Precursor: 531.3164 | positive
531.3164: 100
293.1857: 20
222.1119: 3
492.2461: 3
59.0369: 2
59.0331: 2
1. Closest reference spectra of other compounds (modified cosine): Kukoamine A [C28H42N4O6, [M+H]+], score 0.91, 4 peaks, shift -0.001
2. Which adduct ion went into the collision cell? [M+H]+
3. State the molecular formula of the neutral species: C28H42N4O6
4. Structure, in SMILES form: NCCCN(CCCCNCCCNC(=O)CCc1ccc(O)c(O)c1)C(=O)CCc1ccc(O)c(O)c1
5. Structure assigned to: Kukoamine B
6. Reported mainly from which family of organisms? Solanaceae
7. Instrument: Orbitrap ID-X
8. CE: NCE 20%
